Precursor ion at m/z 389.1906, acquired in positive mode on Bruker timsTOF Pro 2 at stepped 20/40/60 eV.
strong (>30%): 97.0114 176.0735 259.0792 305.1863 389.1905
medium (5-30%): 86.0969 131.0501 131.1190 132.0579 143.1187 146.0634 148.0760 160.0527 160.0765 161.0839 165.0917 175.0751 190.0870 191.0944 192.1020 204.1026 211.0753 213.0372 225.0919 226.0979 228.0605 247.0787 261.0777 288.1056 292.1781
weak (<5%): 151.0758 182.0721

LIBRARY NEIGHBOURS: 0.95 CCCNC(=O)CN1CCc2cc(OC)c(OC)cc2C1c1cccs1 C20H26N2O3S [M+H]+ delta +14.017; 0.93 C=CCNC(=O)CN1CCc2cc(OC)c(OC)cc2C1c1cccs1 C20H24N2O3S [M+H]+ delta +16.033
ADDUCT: [M+H]+
NEUTRAL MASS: 388.1821
CANDIDATE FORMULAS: C21H28N2O3S (+3.2 ppm), C17H32Cl2F2N2O (-6.8 ppm), C15H33ClN2O5S (+8.9 ppm), C21H25FN2O4 (+9.0 ppm); 92 CHNOPSFCl formulas within 10 ppm
FORMULA: C21H28N2O3S
PRECURSOR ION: C21H29N2O3S+
SMILES: COc1cc2c(cc1OC)C(c1cccs1)N(CC(=O)NCC(C)C)CC2
